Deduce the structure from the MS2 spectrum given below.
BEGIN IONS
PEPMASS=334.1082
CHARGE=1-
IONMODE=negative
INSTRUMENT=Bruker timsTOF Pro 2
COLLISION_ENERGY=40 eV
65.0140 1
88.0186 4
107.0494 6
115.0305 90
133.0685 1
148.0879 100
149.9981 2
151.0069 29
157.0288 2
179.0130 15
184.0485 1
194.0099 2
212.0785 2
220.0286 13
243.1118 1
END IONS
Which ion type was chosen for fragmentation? [M-H]-. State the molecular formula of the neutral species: C15H18ClN5O2. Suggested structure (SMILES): CC1(C)CC(NC(=O)c2ccc(-n3cnnn3)cc2Cl)CCO1. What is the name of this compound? 2-chloro-N-(2,2-dimethyloxan-4-yl)-4-(1H-1,2,3,4-tetrazol-1-yl)benzamide.
